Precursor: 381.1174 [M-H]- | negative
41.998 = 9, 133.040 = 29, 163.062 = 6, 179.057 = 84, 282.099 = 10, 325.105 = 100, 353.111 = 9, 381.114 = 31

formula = C15H14N10O3
fragments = 282.099 C14H12N5O2-, 179.057 C7H7N4O2-, 133.040 C7H5N2O-
groups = amide; imide; urea; pyridine; imidazole
smiles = Cn1ccnc1C1(CNC(=O)c2ccc(-c3nn[nH]n3)cn2)NC(=O)NC1=O
instrument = Orbitrap ID-X
collision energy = 20% (normalized)
